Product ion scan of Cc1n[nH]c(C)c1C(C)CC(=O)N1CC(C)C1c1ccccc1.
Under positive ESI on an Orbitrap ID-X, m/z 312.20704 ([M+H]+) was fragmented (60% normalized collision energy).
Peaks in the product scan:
peak_mz, INTENSITY, annotation
227.12901, 2, 
197.07068, 2, 
165.10207, 5, C9H13N2O+
123.09133, 100, C7H11N2+
97.07571, 3, C5H9N2+
91.05387, 6, C7H7+
82.06479, 3, C5H8N+
69.03315, 7, C4H5O+
